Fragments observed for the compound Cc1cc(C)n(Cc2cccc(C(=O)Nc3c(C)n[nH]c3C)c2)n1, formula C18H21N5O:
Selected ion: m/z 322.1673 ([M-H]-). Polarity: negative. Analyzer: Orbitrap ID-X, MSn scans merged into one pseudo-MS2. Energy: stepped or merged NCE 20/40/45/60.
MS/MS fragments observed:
dominant, >30%: [95.0614,322.1674,136.0514]
intermediate, 5-30%: [65.0145,144.0455,185.1082]
minor, <5%: [41.9981,183.0929]
